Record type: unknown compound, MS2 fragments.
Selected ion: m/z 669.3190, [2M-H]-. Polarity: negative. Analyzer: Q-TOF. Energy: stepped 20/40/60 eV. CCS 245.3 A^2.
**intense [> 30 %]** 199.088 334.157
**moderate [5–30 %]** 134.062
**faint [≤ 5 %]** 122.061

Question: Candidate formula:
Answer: C20H21N3O2
Question: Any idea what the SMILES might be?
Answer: c1(C)cc(C)c(CNC(=O)c2cn(CC=C)c3ccccc23)c(=O)[nH]1
Question: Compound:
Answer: N-[(4,6-dimethyl-2-oxo-1,2-dihydropyridin-3-yl)methyl]-1-(prop-2-en-1-yl)-1H-indole-3-carboxamide
